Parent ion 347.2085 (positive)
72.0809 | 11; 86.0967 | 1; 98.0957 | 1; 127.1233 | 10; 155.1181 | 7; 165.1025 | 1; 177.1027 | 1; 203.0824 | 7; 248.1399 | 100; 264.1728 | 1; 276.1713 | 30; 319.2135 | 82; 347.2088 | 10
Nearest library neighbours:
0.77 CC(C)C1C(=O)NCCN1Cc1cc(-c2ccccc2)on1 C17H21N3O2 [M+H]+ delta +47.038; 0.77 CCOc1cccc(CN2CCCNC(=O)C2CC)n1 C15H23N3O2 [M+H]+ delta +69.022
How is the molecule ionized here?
[M+H]+
So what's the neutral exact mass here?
346.2005
Candidate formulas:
C18H26N4O3 (+2.1 ppm), C16H31N2O4P (-2.7 ppm), C18H34O2S2 (+3.5 ppm), C17H30O7 (+6.0 ppm); 28 CHNOPSFCl formulas within 10 ppm
Predicted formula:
C18H26N4O3
Main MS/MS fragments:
319.2135 C17H27N4O2+; 276.1713 C15H22N3O2+; 248.1399 C13H18N3O2+
What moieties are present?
amide; lactam; tertiary amine; benzene ring
Inferred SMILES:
CCNC(=O)c1cccc(NC(=O)CN2CCCNC(=O)C2CC)c1
Identity:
N-ethyl-3-{2-[(2R)-2-ethyl-3-oxo-1,4-diazepan-1-yl]acetamido}benzamide
MS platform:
Bruker timsTOF Pro 2
Collision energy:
20 eV
Collision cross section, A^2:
185.5
